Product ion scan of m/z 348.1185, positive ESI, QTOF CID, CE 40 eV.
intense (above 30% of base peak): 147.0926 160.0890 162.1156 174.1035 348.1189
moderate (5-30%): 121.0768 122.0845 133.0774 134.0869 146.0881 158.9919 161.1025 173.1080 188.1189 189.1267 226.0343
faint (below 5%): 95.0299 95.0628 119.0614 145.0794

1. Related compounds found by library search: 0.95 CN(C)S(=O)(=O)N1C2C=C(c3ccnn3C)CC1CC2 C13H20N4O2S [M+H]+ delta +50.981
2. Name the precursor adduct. [M+H]+
3. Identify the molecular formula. C17H18FN3O2S
4. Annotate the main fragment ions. 226.0343 C10H9FNO2S+; 162.1156 C10H14N2+; 158.9919 C6H4FO2S+
5. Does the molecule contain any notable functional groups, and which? sulfonamide, benzene ring, pyrrolidine, pyrazole, aryl fluoride
6. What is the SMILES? Cn1nccc1C1=CC2CCC(C1)N2S(=O)(=O)c1cccc(F)c1
